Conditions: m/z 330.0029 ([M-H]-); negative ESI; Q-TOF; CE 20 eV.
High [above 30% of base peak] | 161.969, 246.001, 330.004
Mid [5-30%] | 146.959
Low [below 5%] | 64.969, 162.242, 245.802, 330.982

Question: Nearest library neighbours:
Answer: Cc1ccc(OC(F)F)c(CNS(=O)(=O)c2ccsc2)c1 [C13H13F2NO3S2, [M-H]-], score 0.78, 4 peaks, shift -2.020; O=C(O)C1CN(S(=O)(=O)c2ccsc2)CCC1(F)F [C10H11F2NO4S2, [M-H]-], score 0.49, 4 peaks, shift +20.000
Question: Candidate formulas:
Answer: C13H14ClNO3S2 (-0.6 ppm), C13H9Cl2F2N3O (+3.3 ppm), C9H7FN5O6P (-4.9 ppm), C10H3FN9O2P (-8.9 ppm); 91 CHNOPSFCl formulas within 10 ppm
Question: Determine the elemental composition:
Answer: C13H14ClNO3S2
Question: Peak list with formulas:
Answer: 246.001 C9H9ClNO3S-, 161.969 C4H4NO2S2-, 146.959 C4H3O2S2-
Question: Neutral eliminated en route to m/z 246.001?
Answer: C4H4S
Question: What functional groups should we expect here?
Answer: sulfonamide; benzene ring; thiophene; aryl chloride
Question: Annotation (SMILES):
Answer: O(CC)c1cc(Cl)ccc1CNS(=O)(=O)c1ccsc1
Question: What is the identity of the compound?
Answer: N-[(4-chloro-2-ethoxyphenyl)methyl]thiophene-3-sulfonamide
